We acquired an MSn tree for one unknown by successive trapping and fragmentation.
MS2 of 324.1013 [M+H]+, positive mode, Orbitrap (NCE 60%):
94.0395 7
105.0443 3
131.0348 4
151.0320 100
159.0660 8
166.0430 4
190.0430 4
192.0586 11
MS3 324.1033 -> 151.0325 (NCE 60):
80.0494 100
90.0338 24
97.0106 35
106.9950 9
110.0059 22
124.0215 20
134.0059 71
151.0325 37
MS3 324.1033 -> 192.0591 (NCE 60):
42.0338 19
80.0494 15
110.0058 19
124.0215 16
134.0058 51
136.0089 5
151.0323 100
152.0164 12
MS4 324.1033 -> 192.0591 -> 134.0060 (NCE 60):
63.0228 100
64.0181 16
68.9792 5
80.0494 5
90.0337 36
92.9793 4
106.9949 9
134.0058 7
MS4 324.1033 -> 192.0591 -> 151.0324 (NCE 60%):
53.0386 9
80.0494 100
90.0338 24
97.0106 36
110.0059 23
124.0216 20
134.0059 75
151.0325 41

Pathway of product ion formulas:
C15H14N7S+ -(C6H4N4)-> C9H10N3S+ -(C2H6N2)-> C7H4NS+
C15H14N7S+ -(C6H4N4)-> C9H10N3S+ -(C2H3N)-> C7H7N2S+
1. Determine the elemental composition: C15H13N7S
2. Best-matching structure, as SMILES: CN(c1ncnc2ccsc12)C1CN(c2nccnc2C#N)C1
